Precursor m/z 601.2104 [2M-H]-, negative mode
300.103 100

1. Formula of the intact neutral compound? C12H19N3O4S
2. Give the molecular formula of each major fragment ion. 300.103 C12H18N3O4S-
3. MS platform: Bruker timsTOF Pro 2
4. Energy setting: 20 eV
5. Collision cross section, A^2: 231.7
